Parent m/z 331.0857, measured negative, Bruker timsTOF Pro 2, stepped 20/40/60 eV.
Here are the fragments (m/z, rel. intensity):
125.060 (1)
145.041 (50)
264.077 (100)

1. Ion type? [M-H]-
2. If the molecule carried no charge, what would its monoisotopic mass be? 332.0928
3. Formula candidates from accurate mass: C17H17ClN2O3 (+0.6 ppm), C11H18F2O9 (+3.3 ppm), C12H17ClF4N2O2 (+4.5 ppm), C10H19F2N2O6P (-5.7 ppm), C14H21ClN2O3S (-9.5 ppm); 79 CHNOPSFCl formulas within 10 ppm
4. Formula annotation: C17H17ClN2O3
5. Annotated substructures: amide; methoxy; benzene ring; aryl chloride
6. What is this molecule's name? 2-[(2-chlorophenyl)formamido]-N-[(2-methoxyphenyl)methyl]acetamide
7. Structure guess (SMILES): COc1ccccc1CNC(=O)CNC(=O)c1ccccc1Cl
